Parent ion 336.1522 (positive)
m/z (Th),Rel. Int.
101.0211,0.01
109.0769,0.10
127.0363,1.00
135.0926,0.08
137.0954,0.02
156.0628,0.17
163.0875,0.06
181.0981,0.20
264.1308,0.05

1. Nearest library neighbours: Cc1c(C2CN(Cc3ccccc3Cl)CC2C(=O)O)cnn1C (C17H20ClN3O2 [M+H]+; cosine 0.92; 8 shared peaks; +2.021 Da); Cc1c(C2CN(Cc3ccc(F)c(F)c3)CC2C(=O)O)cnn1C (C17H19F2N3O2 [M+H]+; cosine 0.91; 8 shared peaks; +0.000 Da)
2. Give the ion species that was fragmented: [M+H]+
3. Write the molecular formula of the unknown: C17H19F2N3O2
4. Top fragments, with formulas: 264.1308 C14H16F2N3+; 181.0981 C9H13N2O2+; 156.0628 C8H8F2N+; 127.0363 C7H5F2+
5. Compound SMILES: Cc1c(C2CN(Cc3cc(F)cc(F)c3)CC2C(=O)O)cnn1C
6. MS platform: Bruker timsTOF Pro 2
7. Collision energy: 40 eV
8. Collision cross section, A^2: 179.0
